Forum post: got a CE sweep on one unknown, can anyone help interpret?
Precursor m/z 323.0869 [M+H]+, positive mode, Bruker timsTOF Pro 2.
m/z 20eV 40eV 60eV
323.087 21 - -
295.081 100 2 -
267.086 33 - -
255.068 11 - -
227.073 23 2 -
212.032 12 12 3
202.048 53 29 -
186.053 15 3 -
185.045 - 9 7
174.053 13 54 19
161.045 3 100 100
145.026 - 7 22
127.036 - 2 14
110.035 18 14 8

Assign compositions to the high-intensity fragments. 145.026 C7H4F3+, 110.035 C4H4N3O+. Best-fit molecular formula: C13H9F3N6O. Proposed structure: O=C(Nc1cc[nH]n1)c1cn(-c2cccc(C(F)(F)F)c2)nn1.
